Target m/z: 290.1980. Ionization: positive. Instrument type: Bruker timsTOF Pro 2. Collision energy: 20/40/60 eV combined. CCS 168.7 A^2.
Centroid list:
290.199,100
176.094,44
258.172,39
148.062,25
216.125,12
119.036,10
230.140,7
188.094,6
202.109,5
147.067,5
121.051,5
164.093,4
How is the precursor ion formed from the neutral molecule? [M+H]+. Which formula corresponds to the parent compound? C15H23N5O. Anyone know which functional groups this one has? methoxy; aniline nitrogen; piperidine; imidazole; pyrimidine. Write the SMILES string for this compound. CCn1cnc2c(N3CCC(OC)C(C)(C)C3)ncnc21.
